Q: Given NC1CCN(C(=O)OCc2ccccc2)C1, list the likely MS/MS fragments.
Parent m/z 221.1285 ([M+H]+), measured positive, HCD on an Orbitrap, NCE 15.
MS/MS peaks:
(91.054 1.00) C7H7+
(221.129 0.15) C12H17N2O2+
(177.139 0.14) C11H17N2+
(160.112 0.05) C11H14N+
(85.076 0.04) C4H9N2+
